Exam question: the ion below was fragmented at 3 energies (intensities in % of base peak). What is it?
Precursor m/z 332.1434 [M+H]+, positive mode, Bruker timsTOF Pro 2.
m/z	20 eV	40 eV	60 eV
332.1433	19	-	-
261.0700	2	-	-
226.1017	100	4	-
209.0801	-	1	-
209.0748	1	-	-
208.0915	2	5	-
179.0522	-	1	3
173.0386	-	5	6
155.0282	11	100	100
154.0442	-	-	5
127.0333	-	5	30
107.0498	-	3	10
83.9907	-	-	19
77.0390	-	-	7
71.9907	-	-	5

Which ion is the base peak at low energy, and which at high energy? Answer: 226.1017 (C10H16N3OS+) and 155.0282 (C6H7N2OS+), respectively.
{"fragments": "226.1017 C10H16N3OS+; 155.0282 C6H7N2OS+; 127.0333 C5H7N2S+; 83.9907 C3H2NS+", "formula": "C17H21N3O2S", "smiles": "CCNc1nc(C(=O)N2Cc3ccccc3OC(C)(C)C2)cs1"}
